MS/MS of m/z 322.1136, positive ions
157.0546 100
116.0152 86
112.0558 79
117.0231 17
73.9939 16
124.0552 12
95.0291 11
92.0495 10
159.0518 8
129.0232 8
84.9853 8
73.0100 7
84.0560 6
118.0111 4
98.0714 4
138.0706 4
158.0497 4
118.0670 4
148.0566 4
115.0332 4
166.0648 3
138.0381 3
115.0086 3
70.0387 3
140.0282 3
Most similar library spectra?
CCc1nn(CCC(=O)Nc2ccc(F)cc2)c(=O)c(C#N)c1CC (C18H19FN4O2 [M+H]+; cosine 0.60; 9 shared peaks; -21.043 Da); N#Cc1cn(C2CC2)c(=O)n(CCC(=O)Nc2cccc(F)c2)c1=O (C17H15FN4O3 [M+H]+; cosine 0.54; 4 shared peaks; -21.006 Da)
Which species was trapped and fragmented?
[M+H]+
State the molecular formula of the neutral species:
C14H16FN5OS
Propose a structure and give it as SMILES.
Nc1nnc(SCCC(=O)Nc2cccc(F)c2)n1C1CC1
Instrument:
Bruker timsTOF Pro 2
Collision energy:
60 eV
CCS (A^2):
174.5
